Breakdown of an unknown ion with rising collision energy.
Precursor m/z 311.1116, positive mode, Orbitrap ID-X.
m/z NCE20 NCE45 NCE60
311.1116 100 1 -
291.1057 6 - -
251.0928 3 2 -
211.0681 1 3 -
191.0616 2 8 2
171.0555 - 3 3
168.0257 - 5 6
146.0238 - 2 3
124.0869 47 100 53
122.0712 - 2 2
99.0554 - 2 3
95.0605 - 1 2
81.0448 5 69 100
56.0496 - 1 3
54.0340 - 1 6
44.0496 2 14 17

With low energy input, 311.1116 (C14H14F3N4O+) is the prominent product ion; with high energy input, 81.0448 (C4H5N2+) is.
1. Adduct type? [M+H]+
2. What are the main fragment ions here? 124.0869 C6H10N3+; 81.0448 C4H5N2+; 44.0496 C2H6N+
3. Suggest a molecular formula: C14H13F3N4O
4. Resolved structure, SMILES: O=C(Nc1ccccc1C(F)(F)F)N1CCn2cncc2C1
